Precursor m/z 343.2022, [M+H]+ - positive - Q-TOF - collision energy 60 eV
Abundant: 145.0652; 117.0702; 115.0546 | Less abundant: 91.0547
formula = C20H26N2O3
smiles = O=C(c1ccc2c(c1)CCC2)N1CCCC(C(=O)N2CCOCC2)C1
name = 4-[1-(2,3-dihydro-1H-indene-5-carbonyl)piperidine-3-carbonyl]morpholine
